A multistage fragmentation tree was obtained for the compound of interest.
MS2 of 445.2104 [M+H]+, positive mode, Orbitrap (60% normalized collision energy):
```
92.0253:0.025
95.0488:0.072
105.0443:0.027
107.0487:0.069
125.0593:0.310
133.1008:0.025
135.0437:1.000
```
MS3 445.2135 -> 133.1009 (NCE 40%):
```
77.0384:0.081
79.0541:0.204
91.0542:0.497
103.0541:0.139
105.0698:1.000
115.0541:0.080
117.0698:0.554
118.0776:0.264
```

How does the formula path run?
C27H29N2O4+ -(C17H16N2O4)-> C10H13+
FORMULA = C27H28N2O4
SMILES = CCOc1ccc(C(CNC(=O)c2cccc(OC)c2)c2c[nH]c3ccccc23)cc1OC
